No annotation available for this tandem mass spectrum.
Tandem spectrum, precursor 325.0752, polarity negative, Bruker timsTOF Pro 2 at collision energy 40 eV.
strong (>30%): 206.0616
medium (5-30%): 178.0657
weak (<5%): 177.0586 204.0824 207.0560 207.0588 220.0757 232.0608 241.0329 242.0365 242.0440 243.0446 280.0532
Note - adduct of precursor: [M-H]-. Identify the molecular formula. C18H15ClN2O2. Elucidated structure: Cc1noc(C)c1NC(=O)c1cc(-c2ccccc2)ccc1Cl. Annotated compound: 4-chloro-N-(3,5-dimethyl-1,2-oxazol-4-yl)-[1,1'-biphenyl]-3-carboxamide.
